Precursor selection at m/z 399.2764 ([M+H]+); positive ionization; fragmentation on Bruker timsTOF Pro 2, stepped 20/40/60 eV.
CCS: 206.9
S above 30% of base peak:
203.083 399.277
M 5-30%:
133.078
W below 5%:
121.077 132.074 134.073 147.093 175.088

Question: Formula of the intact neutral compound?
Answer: C23H34N4O2
Question: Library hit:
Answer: 8-[4-(cyclohexylmethyl)-1,4-diazepane-1-carbonyl]-5-methyl-2,3,4,5-tetrahydro-1H-1,5-benzodiazepin-2-one
Question: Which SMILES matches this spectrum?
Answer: N1C(=O)CCN(C)c2ccc(C(=O)N3CCCN(CC4CCCCC4)CC3)cc21
